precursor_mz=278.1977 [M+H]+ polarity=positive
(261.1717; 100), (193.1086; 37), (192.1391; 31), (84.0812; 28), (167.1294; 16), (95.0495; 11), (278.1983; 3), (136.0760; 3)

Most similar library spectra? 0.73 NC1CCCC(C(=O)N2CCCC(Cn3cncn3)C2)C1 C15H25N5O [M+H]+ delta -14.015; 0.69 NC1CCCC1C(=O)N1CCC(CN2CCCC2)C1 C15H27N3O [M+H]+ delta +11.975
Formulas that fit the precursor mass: C14H23N5O (+0.6 ppm), C14H31NS2 (+2.3 ppm), C12H28N3O2P (-5.4 ppm), C13H27NO5 (+5.4 ppm); 6 CHNOPSFCl formulas within 10 ppm
Q: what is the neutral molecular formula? C14H23N5O
Can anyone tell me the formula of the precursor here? C14H24N5O+
Any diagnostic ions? 84.0812 = tetrahydropyridinium (piperidine type)
Resolved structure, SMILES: CC(N)(C(=O)N1CCCC(Cn2cncn2)C1)C1CC1
Proposed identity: 2-amino-2-cyclopropyl-1-{3-[(1H-1,2,4-triazol-1-yl)methyl]piperidin-1-yl}propan-1-one
Instrument: Bruker timsTOF Pro 2
Collision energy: 20 eV
Collision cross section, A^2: 160.0
